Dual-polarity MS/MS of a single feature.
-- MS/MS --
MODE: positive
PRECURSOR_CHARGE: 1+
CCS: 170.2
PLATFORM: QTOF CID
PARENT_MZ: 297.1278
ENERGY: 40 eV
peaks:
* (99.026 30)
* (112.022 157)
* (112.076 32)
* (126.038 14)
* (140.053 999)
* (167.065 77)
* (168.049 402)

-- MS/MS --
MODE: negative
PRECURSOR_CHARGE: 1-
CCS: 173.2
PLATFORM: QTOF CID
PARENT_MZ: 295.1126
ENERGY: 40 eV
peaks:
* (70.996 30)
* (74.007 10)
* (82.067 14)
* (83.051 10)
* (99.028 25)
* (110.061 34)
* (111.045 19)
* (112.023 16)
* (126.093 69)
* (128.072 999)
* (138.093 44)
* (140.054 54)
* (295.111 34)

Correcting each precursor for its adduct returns 296.1205 from 297.1278 as [M+H]+, 296.1199 from 295.1126 as [M-H]-.
1. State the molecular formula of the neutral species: C14H20N2O3S
2. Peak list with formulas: from the [M-H]- precursor, 140.054 C7H10NS-; 138.093 C8H12NO-; 128.072 C6H10NO2-; 126.093 C7H12NO-; 110.061 C6H8NO-
3. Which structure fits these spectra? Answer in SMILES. Cc1nc(CCCC(=O)NC2CCC(C(=O)O)C2)cs1
